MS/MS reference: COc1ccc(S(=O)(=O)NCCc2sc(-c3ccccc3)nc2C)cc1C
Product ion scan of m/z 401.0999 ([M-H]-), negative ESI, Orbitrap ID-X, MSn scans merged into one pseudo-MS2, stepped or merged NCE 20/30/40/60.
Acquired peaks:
{57.9756, 10} <CNS->
{69.9882, 3}
{85.0118, 8}
{101.0398, 6} <C8H5->
{146.0196, 12}
{147.0272, 37}
{156.0819, 7}
{172.0226, 4} <C10H6NS->
{173.0303, 89}
{186.0383, 4} <C11H8NS->
{187.0461, 4}
{188.0537, 100} <C11H10NS->
{401.0988, 21} <C20H21N2O3S2->
